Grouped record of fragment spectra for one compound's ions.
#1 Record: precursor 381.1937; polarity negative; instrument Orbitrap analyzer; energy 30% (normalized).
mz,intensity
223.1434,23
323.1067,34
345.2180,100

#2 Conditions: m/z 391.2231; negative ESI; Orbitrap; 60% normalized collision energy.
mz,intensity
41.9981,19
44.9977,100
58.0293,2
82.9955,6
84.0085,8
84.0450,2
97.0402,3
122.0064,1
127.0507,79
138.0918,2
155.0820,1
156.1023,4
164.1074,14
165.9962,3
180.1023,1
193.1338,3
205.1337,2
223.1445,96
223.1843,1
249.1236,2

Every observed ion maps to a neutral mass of 346.2243 from 381.1937 as [M+Cl]-, 346.2249 from 391.2231 as [M+HCOO]-.
Question: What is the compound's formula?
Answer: C20H30N2O3
Question: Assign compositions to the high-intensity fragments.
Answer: from the [M+Cl]- precursor, 345.2180 C20H29N2O3-, 223.1434 C12H19N2O2-
Question: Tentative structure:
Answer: O=C(NC1COCC1NC(=O)C1CCC=CCC1)C1CCC=CCC1
